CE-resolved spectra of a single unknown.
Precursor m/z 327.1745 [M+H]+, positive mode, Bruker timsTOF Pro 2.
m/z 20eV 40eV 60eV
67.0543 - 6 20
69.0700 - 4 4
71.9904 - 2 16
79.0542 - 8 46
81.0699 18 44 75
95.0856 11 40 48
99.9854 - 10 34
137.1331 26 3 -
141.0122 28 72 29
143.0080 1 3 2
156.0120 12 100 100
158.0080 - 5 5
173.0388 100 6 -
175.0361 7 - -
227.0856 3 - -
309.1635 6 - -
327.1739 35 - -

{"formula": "C16H26N2O3S", "smiles": "COCc1nc(C(=O)NC(C(C)C)C2(CO)CCCC2)cs1"}
